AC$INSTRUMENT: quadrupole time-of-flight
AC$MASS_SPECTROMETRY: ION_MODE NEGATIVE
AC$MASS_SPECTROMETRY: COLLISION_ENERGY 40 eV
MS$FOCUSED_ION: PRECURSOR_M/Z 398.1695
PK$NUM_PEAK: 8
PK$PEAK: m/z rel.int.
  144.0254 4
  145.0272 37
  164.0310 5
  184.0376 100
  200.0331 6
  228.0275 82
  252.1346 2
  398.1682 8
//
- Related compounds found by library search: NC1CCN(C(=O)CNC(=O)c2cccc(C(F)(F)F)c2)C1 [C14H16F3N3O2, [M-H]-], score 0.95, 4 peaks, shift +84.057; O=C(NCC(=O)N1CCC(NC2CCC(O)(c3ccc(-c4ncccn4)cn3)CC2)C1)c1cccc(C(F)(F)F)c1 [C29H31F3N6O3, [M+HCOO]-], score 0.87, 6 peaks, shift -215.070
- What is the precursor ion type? [M-H]-
- Neutral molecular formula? C19H24F3N3O3
- Determine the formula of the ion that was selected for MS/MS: C19H23F3N3O3-
- Total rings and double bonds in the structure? 8
- What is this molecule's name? N-(2-{3-[(morpholin-4-yl)methyl]pyrrolidin-1-yl}-2-oxoethyl)-4-(trifluoromethyl)benzamide
- Structure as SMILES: O=C(NCC(=O)N1CCC(CN2CCOCC2)C1)c1ccc(C(F)(F)F)cc1
